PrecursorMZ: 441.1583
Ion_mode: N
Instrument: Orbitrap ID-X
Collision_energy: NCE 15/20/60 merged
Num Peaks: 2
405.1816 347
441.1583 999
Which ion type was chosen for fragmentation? [M+Cl]-
Uncharged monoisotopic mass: 406.1893
Which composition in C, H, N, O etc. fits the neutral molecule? C24H26N2O4
What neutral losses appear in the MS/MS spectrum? ClH (hydrogen chloride) to 405.1816
Proposed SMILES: NC(=O)c1cccc(Oc2ccc(NC(=O)C34CC5CC(CC(O)(C5)C3)C4)cc2)c1
